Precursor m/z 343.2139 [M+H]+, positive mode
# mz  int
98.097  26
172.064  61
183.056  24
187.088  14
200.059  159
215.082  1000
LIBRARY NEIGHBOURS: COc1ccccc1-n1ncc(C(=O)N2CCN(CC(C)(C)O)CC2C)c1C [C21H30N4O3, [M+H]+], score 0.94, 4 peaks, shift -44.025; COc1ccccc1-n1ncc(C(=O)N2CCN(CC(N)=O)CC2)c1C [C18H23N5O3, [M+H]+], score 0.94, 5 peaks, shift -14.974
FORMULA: C19H26N4O2
FRAGMENTS: 215.082 C12H11N2O2+; 200.059 C11H8N2O2+; 172.064 C10H8N2O+
GROUPS: amide; methoxy; tertiary amine; benzene ring; piperidine; pyrazole
SMILES: COc1ccccc1-n1ncc(C(=O)N(C)C2CCN(C)CC2)c1C
NAME: 1-(2-methoxyphenyl)-N,5-dimethyl-N-(1-methylpiperidin-4-yl)-1H-pyrazole-4-carboxamide
INSTRUMENT: Bruker timsTOF Pro 2
COLLISION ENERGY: 40 eV
CCS: 188.2
